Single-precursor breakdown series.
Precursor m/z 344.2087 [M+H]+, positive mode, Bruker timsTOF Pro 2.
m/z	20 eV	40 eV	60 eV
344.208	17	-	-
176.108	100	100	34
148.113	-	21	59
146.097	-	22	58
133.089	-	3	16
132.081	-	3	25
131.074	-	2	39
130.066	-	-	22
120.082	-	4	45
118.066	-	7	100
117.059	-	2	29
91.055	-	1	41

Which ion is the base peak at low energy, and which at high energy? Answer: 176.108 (C11H14NO+) and 118.066 (C8H8N+), respectively.
- Give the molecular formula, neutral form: C18H25N5O2
- Structure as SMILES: c1n[nH]c(C2CCC(CNCc3ccccc3N3CCOCC3)O2)n1
